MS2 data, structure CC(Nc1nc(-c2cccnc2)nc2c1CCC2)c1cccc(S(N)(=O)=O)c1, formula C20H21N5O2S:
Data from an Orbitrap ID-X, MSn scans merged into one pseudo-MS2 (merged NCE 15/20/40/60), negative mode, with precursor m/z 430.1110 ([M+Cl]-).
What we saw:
61.970 (87, NOS-), 79.981 (598, H2NO2S-), 156.012 (91), 182.027 (151), 183.035 (92), 208.075 (96, C12H8N4-), 209.082 (202, C12H9N4-), 211.098 (108, C12H11N4-), 299.130 (183, C19H15N4-), 363.092 (116, C19H15N4O2S-), 394.134 (999, C20H20N5O2S-), 430.111 (458)
